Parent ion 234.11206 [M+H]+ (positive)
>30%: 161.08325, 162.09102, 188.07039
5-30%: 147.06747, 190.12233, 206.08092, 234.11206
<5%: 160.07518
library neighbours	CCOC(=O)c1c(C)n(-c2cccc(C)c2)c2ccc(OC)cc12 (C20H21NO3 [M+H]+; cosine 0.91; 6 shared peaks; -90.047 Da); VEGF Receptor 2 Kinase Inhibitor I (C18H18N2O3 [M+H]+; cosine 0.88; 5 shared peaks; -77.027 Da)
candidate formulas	C11H17F2NS (-0.8 ppm), C13H15NO3 (-1.8 ppm), C8H15F4NO2 (+3.8 ppm), C6H15N7OS (-4.7 ppm), C6H12FN7O2 (+4.9 ppm); 7 CHNOPSFCl formulas within 5 ppm
formula	C13H15NO3
fragments	206.08092 C11H12NO3+; 188.07039 C11H10NO2+; 162.09102 C10H12NO+; 161.08325 C10H11NO+; 147.06747 C9H9NO+
neutral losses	C2H4 (ethylene) to 206.08092; C2H6O (ethanol) to 188.07039
class	Indoles and derivatives / Indolecarboxylic acids and derivatives
groups	ester; phenol; benzene ring; indole
name	Mecarbinate
smiles	CCOC(=O)c1c(C)n(C)c2ccc(O)cc12
instrument	Orbitrap ID-X
collision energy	30% (normalized)
